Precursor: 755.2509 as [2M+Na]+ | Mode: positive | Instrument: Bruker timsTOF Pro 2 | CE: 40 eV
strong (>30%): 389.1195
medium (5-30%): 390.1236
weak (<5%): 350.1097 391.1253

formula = C17H17F3N4O2
